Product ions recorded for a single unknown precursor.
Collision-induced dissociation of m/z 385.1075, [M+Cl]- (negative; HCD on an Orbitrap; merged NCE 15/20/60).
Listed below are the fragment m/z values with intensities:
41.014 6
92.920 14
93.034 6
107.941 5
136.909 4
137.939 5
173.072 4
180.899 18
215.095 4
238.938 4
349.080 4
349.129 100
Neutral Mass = 350.1379
Precursor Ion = C19H18ClN4O3-
Fragments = 349.129 C19H17N4O3-; 93.034 C6H5O-
Neutral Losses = ClH (hydrogen chloride) to 349.129
Formula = C19H18N4O3
Class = Pyrimidines and pyrimidine derivatives
Smiles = COc1cccc(-c2cc(NCc3ccc4c(c3)OCO4)nc(N)n2)c1
